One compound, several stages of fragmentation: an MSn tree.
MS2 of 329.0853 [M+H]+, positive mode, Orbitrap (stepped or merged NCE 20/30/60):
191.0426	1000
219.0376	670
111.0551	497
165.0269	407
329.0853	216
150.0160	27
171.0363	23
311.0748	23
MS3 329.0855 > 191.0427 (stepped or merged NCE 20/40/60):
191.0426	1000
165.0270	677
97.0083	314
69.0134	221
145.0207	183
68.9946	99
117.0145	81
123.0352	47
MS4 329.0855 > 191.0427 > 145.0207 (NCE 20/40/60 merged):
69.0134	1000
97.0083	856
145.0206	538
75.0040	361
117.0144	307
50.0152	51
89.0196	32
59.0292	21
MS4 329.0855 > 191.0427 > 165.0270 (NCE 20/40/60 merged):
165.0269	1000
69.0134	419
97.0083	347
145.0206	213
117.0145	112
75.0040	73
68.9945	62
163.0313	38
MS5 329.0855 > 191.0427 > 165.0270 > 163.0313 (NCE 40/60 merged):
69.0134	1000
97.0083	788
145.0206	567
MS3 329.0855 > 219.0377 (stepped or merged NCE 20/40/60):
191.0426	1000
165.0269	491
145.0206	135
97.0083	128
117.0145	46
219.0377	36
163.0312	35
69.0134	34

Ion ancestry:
C13H12F3N4O3+ -(C6H6N2O2)-> C7H6F3N2O+ -(C2H3F)-> C5H3F2N2O+
C13H12F3N4O3+ -(C6H6N2O2)-> C7H6F3N2O+ -(C2H2)-> C5H4F3N2O+
C13H12F3N4O3+ -(C5H6N2O)-> C8H6F3N2O2+
Chemical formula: C13H11F3N4O3. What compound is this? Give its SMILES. CC(C(=O)Nc1ncccc1O)n1nc(C(F)(F)F)ccc1=O.
